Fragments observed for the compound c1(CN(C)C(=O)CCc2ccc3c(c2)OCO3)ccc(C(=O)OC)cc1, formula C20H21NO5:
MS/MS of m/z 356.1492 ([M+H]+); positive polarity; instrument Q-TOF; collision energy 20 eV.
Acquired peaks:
```
135.0446	37
148.0762	29
149.0602	54
177.0551	15
180.1025	100
282.1127	14
324.1233	32
356.1500	76
```
Collision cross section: 187.7
